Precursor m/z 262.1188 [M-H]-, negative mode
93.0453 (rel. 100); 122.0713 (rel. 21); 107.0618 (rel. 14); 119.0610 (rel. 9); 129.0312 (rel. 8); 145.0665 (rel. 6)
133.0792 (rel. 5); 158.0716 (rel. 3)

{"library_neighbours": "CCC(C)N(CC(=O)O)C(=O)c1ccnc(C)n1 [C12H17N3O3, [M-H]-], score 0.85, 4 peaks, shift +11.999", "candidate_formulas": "C11H19F2N3S (-2.7 ppm), C13H17N3O3 (-3.5 ppm), C11H16F3N3O (+5.8 ppm), C9H13N9O (+6.7 ppm), C11H22NO4P (-9.8 ppm); 11 CHNOPSFCl formulas within 10 ppm", "formula": "C13H17N3O3", "precursor_ion": "C13H16N3O3-", "smiles": "Cc1nccc(C(=O)N2CCCCCC2C(=O)O)n1", "instrument": "Bruker timsTOF Pro 2", "collision_energy": "60 eV", "ccs": "260.7"}
